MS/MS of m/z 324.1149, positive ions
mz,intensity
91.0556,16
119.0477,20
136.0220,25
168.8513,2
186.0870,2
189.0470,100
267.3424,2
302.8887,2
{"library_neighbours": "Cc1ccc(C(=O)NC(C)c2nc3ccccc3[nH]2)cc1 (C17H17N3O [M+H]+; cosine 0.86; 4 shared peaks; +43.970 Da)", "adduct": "[M+H-2H2O]+", "candidate_formulas": "C12H22N7O2PS (-1.6 ppm), C18H18FN3O4 (+1.7 ppm), C10H23ClFN7O2S (-5.3 ppm), C14H27Cl2NO5 (+5.9 ppm), C13H27ClNO6P (+6.4 ppm); 83 CHNOPSFCl formulas within 10 ppm", "formula": "C18H18FN3O4", "fragments": "189.0470 C10H6FN2O+; 119.0477 C8H7O+", "groups": "carboxylic acid, amide, benzene ring, pyrrolidine, pyrazole, aryl fluoride", "smiles": "O=C(c1cc(-c2ccc(F)cc2)[nH]n1)N1CC2COCCC2(C(=O)O)C1", "instrument": "Bruker timsTOF Pro 2", "collision_energy": "40 eV", "ccs": "178.4"}
